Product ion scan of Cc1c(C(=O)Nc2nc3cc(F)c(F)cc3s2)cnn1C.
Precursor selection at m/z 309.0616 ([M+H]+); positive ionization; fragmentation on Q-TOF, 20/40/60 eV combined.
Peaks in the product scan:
INTENSE (above 30% of base peak):
123.056, 309.062
MODERATE (5-30%):
82.029, 185.983, 212.993, 226.025, 292.035
FAINT (below 5%):
97.076, 142.010, 144.992, 160.003, 172.003, 184.999, 199.014, 236.993, 264.040
CCS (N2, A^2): 170.1
